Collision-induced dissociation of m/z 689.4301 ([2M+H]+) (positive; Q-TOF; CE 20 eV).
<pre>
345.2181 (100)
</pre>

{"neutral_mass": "344.2100", "formula": "C20H28N2O3"}
